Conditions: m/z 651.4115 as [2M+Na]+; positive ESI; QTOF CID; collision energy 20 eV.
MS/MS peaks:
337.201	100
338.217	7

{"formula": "C18H26N4O", "fragments": "337.201 C18H26N4NaO+", "rdbe": "8"}
